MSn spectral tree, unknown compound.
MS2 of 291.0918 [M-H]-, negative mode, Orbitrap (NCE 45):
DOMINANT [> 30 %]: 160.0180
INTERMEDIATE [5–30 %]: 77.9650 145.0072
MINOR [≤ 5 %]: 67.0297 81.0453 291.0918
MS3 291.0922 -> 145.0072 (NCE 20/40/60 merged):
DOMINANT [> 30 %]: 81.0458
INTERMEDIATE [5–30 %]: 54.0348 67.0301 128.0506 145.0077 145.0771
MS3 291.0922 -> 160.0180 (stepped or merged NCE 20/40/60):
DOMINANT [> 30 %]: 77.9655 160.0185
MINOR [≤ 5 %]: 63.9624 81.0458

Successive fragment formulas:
C13H15N4O2S- -(C9H10N2)-> C4H5N2O2S-
C13H15N4O2S- -(C9H9N)-> C4H6N3O2S-
Formula	C13H16N4O2S
Smiles	Cn1cnc(S(=O)(=O)NC2Cc3ccccc3C2N)c1
